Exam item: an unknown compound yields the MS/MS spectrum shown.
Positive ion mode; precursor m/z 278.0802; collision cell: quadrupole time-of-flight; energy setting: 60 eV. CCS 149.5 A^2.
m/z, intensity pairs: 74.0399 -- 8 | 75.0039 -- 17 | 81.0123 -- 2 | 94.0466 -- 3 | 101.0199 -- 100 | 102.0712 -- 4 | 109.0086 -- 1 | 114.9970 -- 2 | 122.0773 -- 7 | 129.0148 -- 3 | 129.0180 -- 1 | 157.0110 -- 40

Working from [M+H]+: M = 278.0802 - 1.0073 = 277.0729 Da.
37 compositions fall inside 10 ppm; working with C12H11F4NO2 (+1.2 ppm; RDBE 6).
The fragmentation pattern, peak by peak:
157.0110 C7H3F2O2+, loss of C5H9F2N
129.0148 C6H3F2O+, loss of C6H9F2NO
122.0773 C5H10F2N+, loss of C7H2F2O2
102.0712 C5H9FN+, loss of C7H3F3O2
101.0199 C5H3F2+, loss of C7H9F2NO2
75.0039 C3HF2+, loss of C9H11F2NO2
74.0399 C3H5FN+, loss of C9H7F3O2
Result: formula C12H11F4NO2, SMILES O=C(c1c(O)cc(F)cc1F)N(CC(F)F)C1CC1
